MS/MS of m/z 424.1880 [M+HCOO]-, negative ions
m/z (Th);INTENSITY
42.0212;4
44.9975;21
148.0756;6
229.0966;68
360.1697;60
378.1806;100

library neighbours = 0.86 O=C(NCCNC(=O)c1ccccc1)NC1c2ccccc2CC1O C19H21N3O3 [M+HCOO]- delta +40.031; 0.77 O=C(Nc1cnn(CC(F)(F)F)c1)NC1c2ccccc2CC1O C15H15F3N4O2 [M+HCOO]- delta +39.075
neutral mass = 379.1896
formula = C22H25N3O3
fragments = 378.1806 C22H24N3O3-
groups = amide; alcohol; urea; benzene ring
smiles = N(C(=O)C1CCC1)c1cccc(CNC(=O)NC2c3ccccc3CC2O)c1
instrument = Orbitrap ID-X
collision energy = NCE 20
